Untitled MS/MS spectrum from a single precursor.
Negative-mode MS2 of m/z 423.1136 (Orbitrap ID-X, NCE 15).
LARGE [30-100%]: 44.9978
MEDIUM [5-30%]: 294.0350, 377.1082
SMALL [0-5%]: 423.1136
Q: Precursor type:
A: [M+HCOO]-
Q: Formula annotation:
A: C17H16F6N2O
Q: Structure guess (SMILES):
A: OC(c1cc(C(F)(F)F)nc2c(C(F)(F)F)cccc12)C1CCCCN1
Q: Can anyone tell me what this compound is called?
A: mefloquine
